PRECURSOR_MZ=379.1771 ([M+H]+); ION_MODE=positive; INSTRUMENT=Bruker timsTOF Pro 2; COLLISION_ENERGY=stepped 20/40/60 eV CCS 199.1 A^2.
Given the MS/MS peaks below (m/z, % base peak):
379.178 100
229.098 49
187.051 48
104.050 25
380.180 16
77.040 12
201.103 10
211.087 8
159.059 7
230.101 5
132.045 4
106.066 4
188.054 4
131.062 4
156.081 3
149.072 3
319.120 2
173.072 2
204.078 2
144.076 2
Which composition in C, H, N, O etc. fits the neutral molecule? C21H22N4O3
What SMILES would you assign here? CCCOc1cn(-c2ccccc2)nc1C(=O)N1CCOc2ncc(C)cc21
Compound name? 3-{7-methyl-1H,2H,3H-pyrido[2,3-b][1,4]oxazine-1-carbonyl}-1-phenyl-4-propoxy-1H-pyrazole
